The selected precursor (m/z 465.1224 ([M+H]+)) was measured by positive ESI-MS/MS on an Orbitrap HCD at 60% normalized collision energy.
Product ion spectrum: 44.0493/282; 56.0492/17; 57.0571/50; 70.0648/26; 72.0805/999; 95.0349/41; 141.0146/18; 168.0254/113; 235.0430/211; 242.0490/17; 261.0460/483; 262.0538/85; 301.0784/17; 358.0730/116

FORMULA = C18H18ClF5N6O
SMILES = CNCCCOc1cc(F)c(-c2c(Cl)nc3ncnn3c2NC(C)C(F)(F)F)c(F)c1
NAME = Cevipabulin
